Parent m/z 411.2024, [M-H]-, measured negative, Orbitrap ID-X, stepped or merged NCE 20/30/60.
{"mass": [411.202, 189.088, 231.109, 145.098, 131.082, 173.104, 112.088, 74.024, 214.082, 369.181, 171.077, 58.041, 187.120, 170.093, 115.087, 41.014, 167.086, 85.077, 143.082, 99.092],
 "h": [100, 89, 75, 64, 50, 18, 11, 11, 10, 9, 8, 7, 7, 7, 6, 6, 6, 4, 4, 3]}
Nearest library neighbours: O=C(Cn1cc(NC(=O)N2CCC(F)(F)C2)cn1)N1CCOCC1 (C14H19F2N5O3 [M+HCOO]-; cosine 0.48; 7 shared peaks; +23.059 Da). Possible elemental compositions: C15H33FN6O2S2 (+1.5 ppm), C14H29F5N4O4 (-3.0 ppm), C22H28N4O4 (-3.3 ppm), C25H30ClFN2 (+3.7 ppm), C22H34ClFN2S (-4.5 ppm); 47 CHNOPSFCl formulas within 5 ppm. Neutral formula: C22H28N4O4. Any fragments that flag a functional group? 74.024 = glycinate. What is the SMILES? NC(N)=NCCCC(NC(=O)COCC(c1ccccc1)c1ccccc1)C(=O)O.
